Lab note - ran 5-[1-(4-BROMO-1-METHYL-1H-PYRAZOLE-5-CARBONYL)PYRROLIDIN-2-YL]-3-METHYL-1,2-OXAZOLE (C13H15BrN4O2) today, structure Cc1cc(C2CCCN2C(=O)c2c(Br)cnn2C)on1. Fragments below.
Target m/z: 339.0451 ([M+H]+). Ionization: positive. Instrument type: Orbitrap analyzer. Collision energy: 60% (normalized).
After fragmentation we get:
high [> 30 %]	186.9501 [C5H4BrN2O+]
mid [5–30 %]	67.0538	80.0365 [C4H4N2+]
low [≤ 5 %]	82.0284 [C4H4NO+]	93.0570 [C6H7N+]	108.0804 [C7H10N+]	131.9440	136.0755 [C8H10NO+]	204.9609
